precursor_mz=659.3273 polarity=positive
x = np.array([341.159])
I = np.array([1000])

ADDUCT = [2M+Na]+
NEUTRAL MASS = 318.1692
FORMULA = C16H22N4O3
FRAGMENTS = 341.159 C16H22N4NaO3+
INSTRUMENT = Bruker timsTOF Pro 2
COLLISION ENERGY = 20 eV
CCS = 242.2
